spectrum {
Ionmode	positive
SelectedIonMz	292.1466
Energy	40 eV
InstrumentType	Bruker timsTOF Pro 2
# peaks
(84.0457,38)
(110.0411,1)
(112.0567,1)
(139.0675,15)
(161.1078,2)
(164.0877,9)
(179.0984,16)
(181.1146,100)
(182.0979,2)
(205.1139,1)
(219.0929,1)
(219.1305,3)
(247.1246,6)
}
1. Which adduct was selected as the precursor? [M+H]+
2. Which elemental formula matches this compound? C15H18FN3O2
3. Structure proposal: O=C1CCC(C(=O)Nc2cc(F)cc(N3CCCC3)c2)N1
